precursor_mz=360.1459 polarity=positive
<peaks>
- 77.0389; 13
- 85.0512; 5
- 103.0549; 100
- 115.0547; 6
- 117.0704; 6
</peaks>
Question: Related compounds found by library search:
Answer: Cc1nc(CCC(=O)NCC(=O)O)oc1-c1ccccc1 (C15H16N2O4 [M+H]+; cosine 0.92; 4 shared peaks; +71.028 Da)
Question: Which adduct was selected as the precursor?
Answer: [M+H]+
Question: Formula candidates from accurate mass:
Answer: C20H17N5O2 (+1.1 ppm), C20H22FNO2S (+8.6 ppm), C12H24F2N3O5P (-9.9 ppm); 68 CHNOPSFCl formulas within 10 ppm
Question: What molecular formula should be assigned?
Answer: C20H17N5O2
Question: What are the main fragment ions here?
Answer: 85.0512 C2H5N4+; 77.0389 C6H5+
Question: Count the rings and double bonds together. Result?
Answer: 15
Question: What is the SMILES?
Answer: O=C(CCc1nc(-c2ccccc2)c(-c2ccccc2)o1)Nc1nnc[nH]1
Question: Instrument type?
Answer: Bruker timsTOF Pro 2
Question: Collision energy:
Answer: 60 eV
Question: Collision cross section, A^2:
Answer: 188.9
